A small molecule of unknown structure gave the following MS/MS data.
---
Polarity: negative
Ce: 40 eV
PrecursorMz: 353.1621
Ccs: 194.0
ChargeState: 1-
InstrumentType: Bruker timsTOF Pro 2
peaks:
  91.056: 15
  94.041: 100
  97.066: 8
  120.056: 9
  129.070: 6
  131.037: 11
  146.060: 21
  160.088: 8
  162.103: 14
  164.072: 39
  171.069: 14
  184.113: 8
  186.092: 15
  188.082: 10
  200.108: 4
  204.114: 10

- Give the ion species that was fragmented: [M-H]-
- Which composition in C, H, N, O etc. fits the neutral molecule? C19H22N4O3
- SMILES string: O=C(O)CN(Cc1ccccc1)C(=O)C1CCN(c2cnccn2)CC1
